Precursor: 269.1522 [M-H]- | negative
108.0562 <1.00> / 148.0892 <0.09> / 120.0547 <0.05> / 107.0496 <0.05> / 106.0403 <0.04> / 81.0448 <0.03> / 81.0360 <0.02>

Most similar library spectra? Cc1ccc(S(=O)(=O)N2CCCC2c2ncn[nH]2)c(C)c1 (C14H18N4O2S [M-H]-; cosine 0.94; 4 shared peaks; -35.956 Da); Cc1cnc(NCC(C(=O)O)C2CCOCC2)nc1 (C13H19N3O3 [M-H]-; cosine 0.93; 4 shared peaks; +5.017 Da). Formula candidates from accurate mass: C14H18N6 (+0.7 ppm), C13H22N2O4 (+5.6 ppm), C11H24F2N2OS (+6.4 ppm), C8H20F2N6O2 (-7.8 ppm), C7H23N6O3P (+9.4 ppm); 13 CHNOPSFCl formulas within 10 ppm. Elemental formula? C14H18N6. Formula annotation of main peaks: 148.0892 C8H10N3-, 120.0547 C6H6N3-, 108.0562 C5H6N3-, 107.0496 C5H5N3-, 106.0403 C5H4N3-. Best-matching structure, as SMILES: Cc1cc(N2CCC(c3nnc[nH]3)C2)nc(C2CC2)n1. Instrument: Bruker timsTOF Pro 2. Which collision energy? 60 eV. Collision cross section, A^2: 175.6.
